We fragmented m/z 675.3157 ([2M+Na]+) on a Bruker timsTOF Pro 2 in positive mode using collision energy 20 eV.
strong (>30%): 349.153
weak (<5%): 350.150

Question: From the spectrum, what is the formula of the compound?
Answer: C19H22N2O3
Question: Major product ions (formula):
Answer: 349.153 C19H22N2NaO3+
